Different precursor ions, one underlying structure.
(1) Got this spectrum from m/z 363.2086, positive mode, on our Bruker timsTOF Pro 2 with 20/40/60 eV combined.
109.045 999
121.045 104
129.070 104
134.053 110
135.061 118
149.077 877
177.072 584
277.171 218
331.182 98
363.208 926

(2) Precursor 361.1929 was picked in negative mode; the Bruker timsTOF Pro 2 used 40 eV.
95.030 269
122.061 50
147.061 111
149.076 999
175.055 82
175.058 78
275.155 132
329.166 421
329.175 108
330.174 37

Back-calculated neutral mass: 362.2013 from 363.2086 as [M+H]+, 362.2002 from 361.1929 as [M-H]-.
{"formula": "C20H27FN2O3", "fragments": "from the [M-H]- precursor, 329.166 C19H22FN2O2-, 275.155 C19H19N2-, 149.076 C10H10F-, 147.061 C10H8F-, 95.030 C6H4F-", "smiles": "O(C)CCC(=O)N1CCC(NC(=O)C2(Cc3ccc(F)cc3)CC2)CC1"}
